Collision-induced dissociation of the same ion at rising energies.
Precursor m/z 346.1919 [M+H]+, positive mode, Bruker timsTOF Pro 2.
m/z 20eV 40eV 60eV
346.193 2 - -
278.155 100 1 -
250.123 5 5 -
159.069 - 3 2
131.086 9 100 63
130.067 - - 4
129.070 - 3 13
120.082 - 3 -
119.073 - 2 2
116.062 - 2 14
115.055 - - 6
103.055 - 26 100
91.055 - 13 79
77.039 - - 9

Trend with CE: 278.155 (C19H20NO+) dominant early, 103.055 (C8H7+) dominant late.
Formula: C22H23N3O
Smiles: O=C(NCc1ccc(Cn2cccn2)cc1)C1(c2ccccc2)CCC1
